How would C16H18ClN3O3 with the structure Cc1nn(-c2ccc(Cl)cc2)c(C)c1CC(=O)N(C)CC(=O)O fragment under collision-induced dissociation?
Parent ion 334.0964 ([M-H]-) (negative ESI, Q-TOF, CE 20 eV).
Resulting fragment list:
strong (>30%): 88.040 [C3H6NO2-] 334.096 [C16H17ClN3O3-]
medium (5-30%): 245.048 [C13H10ClN2O-] 290.106 [C15H17ClN3O-]
weak (<5%): 176.027 [C10H7ClN-] 316.083 [C16H15ClN3O2-]
